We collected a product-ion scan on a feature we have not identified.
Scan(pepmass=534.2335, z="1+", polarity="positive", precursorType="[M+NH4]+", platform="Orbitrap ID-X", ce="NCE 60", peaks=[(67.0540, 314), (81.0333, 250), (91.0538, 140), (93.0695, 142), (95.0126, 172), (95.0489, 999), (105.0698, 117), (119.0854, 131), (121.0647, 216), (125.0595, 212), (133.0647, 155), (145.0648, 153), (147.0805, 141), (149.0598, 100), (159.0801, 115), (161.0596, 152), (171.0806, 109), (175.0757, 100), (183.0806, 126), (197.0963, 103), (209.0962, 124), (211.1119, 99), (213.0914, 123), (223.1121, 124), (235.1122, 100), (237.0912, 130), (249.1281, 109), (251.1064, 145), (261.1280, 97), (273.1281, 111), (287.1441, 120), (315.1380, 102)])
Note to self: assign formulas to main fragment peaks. 125.0595 C7H9O2+, 121.0647 C8H9O+, 95.0489 C6H7O+, 95.0126 C5H3O2+, 81.0333 C5H5O+. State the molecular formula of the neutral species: C27H32O10. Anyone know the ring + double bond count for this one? 12. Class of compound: Lipids and lipid-like molecules > Fatty Acyls > Eicosanoids. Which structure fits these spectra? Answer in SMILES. COC(=O)C(O)C1C2(C)CC3(O)C(C(=O)C2O)C24OC25CC(=O)OC(c2ccoc2)C5(C)CCC4C13C.
